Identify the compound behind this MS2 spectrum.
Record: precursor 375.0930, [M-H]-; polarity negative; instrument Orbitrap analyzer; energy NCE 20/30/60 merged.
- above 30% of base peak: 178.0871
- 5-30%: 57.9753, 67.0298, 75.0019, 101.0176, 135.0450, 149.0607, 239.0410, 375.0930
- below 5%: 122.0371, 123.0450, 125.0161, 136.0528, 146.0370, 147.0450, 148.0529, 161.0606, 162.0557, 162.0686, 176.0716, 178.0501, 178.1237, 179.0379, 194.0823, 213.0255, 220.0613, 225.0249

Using [M-H]-, the arithmetic 375.0930 + 1.0073 gives 376.1003 Da for M.
Of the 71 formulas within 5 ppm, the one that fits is C19H21ClN2O2S (-2.5 ppm, RDBE 10).
Can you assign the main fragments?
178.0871 C10H12NO2-, loss of C9H8ClNS
149.0607 C9H9O2-, loss of C10H11ClN2S
135.0450 C8H7O2-, loss of C11H13ClN2S
101.0176 C3H5N2S-, loss of C16H15ClO2
75.0019 CH3N2S-, loss of C18H17ClO2
Substructures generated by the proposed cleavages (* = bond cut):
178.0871 *N1CCCc2cc(O)c(O)cc2C1
Taken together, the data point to TO0A0464 (C19H21ClN2O2S; Oc1cc2c(cc1O)CN(C(=S)NCCc1ccc(Cl)cc1)CCC2).
Which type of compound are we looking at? Organoheterocyclic compounds > Benzazepines
